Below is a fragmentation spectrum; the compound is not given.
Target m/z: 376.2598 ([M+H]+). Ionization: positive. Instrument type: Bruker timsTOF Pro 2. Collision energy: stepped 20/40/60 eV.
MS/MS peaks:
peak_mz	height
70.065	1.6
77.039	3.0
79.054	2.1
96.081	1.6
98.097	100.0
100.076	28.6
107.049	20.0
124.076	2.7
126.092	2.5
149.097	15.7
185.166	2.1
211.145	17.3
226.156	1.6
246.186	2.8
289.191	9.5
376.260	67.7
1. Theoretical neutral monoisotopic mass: 375.2522
2. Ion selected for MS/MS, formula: C21H34N3O3+
3. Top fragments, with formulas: 289.191 C17H25N2O2+, 211.145 C11H19N2O2+, 149.097 C10H13O+, 107.049 C7H7O+, 100.076 C5H10NO+, 98.097 C6H12N+
4. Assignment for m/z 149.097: C10H13O+
5. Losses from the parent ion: C4H9NO (morpholine) to 289.191
6. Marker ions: 100.076 = methylene-morpholinium, 77.039 = phenyl
7. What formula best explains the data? C21H33N3O3
8. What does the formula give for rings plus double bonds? 7
9. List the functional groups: tertiary amine, urea, benzene ring, piperidine, morpholine
10. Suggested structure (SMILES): C1CN(C(=O)NCc2cccc(OC(C)C)c2)CCC1CN1CCOCC1
11. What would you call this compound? 4-[(morpholin-4-yl)methyl]-N-{[3-(propan-2-yloxy)phenyl]methyl}piperidine-1-carboxamide
